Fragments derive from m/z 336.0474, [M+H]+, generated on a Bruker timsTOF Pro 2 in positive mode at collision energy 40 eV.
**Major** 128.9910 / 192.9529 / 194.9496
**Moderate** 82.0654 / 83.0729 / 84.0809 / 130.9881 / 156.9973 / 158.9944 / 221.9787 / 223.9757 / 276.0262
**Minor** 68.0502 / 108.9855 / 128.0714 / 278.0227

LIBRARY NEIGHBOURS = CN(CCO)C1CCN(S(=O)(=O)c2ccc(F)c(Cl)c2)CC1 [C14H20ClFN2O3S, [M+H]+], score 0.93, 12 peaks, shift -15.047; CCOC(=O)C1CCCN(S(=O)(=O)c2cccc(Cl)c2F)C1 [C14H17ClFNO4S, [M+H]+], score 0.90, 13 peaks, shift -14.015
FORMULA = C13H15ClFNO4S
PRECURSOR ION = C13H16ClFNO4S+
FRAGMENTS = 276.0262 C11H12ClFNO2S+, 221.9787 C7H6ClFNO2S+, 192.9529 C6H3ClFO2S+, 128.9910 C6H3ClF+, 128.0714 C6H10NO2+, 84.0809 C5H10N+, 83.0729 C5H9N+, 82.0654 C5H8N+
SMILES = COC(=O)C1CCN(S(=O)(=O)c2ccc(F)c(Cl)c2)CC1
NAME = methyl 1-(3-chloro-4-fluorobenzenesulfonyl)piperidine-4-carboxylate
